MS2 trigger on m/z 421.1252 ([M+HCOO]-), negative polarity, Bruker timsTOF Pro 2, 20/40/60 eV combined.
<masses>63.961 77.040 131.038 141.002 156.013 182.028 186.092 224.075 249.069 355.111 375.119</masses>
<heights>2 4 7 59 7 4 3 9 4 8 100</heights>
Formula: C19H21FN2O3S
Smiles: c1ccc(F)c(CNC(=O)C2CCCN(S(=O)(=O)c3ccccc3)C2)c1
Name: 1-(benzenesulfonyl)-N-[(2-fluorophenyl)methyl]piperidine-3-carboxamide
